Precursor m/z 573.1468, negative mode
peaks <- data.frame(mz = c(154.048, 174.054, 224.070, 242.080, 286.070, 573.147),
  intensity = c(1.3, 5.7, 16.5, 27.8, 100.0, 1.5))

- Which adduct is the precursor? [2M-H]-
- Molecular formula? C13H12F3NO3
- Main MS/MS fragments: 224.070 C12H9F3N-
- Functional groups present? carboxylic acid; amide; benzene ring; trifluoromethyl
- Can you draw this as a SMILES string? OC(=O)C1CC1C(=O)Nc1cccc(C(F)(F)F)c1C
- Instrument: Bruker timsTOF Pro 2
- Energy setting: 20/40/60 eV combined
- Collision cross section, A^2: 281.5
